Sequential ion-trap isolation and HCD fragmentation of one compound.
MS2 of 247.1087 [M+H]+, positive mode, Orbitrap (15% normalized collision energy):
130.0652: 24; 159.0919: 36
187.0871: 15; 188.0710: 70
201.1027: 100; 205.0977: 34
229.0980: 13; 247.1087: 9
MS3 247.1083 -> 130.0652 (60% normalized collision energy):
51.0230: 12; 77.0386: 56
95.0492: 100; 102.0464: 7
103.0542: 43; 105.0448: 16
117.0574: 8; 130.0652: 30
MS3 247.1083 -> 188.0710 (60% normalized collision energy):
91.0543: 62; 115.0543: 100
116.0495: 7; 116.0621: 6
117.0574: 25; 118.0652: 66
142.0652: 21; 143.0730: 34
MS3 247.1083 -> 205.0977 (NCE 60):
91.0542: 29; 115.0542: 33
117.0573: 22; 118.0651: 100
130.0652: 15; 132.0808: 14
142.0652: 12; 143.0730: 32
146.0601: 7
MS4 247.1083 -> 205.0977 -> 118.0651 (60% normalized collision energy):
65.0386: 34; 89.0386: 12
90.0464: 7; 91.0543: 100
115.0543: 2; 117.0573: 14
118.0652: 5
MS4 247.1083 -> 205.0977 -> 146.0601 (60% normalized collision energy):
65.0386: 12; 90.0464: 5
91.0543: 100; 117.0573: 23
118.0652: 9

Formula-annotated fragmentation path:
C13H15N2O3+ -(C4H7NO3)-> C9H8N+
C13H15N2O3+ -(C2H5NO)-> C11H10NO2+
C13H15N2O3+ -(C2H2O)-> C11H13N2O2+ -(C3H5NO2)-> C8H8N+
C13H15N2O3+ -(C2H2O)-> C11H13N2O2+ -(C2H5NO)-> C9H8NO+
Formula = C13H14N2O3
Smiles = CC(=O)NC(Cc1c[nH]c2ccccc12)C(=O)O
Name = N-Acetyl-L-tryptophan
